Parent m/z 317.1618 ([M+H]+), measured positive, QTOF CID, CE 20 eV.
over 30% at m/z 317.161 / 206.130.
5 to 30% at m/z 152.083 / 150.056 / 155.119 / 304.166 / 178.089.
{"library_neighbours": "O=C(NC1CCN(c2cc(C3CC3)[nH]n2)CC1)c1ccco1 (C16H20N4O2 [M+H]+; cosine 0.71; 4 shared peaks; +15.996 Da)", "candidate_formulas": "C16H20N4O3 (+3.1 ppm), C16H20F4N2 (-5.5 ppm), C10H21N8O2P (+6.4 ppm), C9H25FN6OS2 (+9.5 ppm), C21H20N2O (-9.6 ppm); 35 CHNOPSFCl formulas within 10 ppm", "formula": "C16H20N4O3", "precursor_ion": "C16H21N4O3+", "fragments": "206.130 C11H16N3O+, 178.089 C10H12NO2+, 152.083 C7H10N3O+, 150.056 C8H8NO2+", "groups": "amide; piperidine; furan", "smiles": "C1CC(NC(=O)c2ccco2)CCN1c1nccn(CC)c1=O"}
